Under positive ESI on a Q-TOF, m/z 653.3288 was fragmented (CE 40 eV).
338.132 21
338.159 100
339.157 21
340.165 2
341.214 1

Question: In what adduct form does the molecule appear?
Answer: [2M+Na]+
Question: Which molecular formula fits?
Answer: C16H21N5O2
Question: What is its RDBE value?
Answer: 9
